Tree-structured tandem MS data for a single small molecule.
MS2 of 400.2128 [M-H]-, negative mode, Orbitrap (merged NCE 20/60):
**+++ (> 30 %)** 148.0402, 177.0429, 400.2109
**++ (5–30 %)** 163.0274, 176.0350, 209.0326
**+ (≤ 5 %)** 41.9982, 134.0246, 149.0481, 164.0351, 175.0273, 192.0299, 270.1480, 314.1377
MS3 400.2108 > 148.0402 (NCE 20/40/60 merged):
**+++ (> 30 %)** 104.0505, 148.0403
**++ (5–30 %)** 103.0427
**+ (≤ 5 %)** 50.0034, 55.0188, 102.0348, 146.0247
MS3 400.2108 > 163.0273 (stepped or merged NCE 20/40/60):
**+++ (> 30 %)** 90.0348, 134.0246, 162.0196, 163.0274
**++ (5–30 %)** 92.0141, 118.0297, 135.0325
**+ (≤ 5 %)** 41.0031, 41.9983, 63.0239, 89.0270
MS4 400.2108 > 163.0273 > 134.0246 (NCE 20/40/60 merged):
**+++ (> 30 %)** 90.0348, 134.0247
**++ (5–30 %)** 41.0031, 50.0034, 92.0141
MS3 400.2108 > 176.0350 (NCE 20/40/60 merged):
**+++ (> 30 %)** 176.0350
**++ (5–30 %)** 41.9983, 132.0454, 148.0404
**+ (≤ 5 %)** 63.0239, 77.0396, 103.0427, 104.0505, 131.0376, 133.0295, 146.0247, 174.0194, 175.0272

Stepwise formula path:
C23H30NO5- -(C15H24O3)-> C8H6NO2-
C23H30NO5- -(C15H25O2)-> C8H5NO3- -(CHO)-> C7H4NO2-
C23H30NO5- -(C14H24O2)-> C9H6NO3-
{"formula": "C23H31NO5", "class": "Isoindolines", "smiles": "CC1CCC2C(C)(C)C(O)C(O)CC2(C)C12Cc1c(O)cc3c(c1O2)CNC3=O", "name": "Chartarlactam J"}
